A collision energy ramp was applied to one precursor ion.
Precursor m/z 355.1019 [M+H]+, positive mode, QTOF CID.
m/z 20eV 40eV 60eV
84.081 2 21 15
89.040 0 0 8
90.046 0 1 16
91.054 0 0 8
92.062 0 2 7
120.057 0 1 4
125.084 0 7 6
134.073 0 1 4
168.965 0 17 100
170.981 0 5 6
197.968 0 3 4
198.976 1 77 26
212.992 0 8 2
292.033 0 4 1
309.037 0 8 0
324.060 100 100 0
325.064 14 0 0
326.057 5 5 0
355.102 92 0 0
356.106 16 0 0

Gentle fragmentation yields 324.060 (C15H19BrNO2+) as the main ion, while stronger fragmentation makes 168.965 (C7H6Br+) the main ion.
Question: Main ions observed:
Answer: 324.060 C15H19BrNO2+, 198.976 C8H8BrO+, 168.965 C7H6Br+, 90.046 C7H6+, 84.081 C5H10N+
Question: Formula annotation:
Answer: C16H23BrN2O2
Question: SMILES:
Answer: CNCC1CCCN1C(=O)CCc1cc(Br)ccc1OC
Question: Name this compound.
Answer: 3-(5-bromo-2-methoxyphenyl)-1-{2-[(methylamino)methyl]pyrrolidin-1-yl}propan-1-one
